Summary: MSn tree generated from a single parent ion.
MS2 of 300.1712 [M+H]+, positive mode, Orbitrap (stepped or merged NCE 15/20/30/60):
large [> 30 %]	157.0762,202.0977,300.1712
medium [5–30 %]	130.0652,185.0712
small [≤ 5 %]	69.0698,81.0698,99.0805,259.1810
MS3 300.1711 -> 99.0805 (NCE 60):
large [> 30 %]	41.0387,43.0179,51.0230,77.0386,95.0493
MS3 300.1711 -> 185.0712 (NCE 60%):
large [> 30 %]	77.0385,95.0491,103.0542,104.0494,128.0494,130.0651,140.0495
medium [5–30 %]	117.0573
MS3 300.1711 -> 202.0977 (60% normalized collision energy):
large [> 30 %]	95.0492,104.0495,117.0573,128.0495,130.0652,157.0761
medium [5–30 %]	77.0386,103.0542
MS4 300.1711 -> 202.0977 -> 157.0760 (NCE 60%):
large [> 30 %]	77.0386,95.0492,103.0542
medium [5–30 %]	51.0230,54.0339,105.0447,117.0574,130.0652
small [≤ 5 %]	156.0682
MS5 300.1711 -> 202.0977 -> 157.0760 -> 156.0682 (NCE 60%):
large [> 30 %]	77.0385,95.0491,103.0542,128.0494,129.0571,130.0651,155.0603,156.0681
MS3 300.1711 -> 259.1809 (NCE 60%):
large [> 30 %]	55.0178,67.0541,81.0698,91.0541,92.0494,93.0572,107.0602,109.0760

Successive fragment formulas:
C17H22N3O2+ -(C11H11N3O)-> C6H11O+
C17H22N3O2+ -(C6H13NO)-> C11H9N2O+
C17H22N3O2+ -(C6H10O)-> C11H12N3O+ -(CH3NO)-> C10H9N2+ -(H)-> C10H8N2+
{"formula": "C17H21N3O2", "smiles": "CC1(NC(=O)Cc2cnn(-c3ccccc3)c2)CCOCC1"}
